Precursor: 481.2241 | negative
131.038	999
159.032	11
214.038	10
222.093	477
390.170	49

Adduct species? [M-H]-. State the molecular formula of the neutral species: C29H30N4O3. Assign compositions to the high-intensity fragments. 390.170 C22H22N4O3-; 222.093 C15H12NO-. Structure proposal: O=C(NCC(=O)N1CCN(Cc2ccccc2)CC1)C1c2ccccc2C(=O)N1Cc1ccccc1. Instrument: Bruker timsTOF Pro 2. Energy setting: 40 eV. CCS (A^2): 218.8.
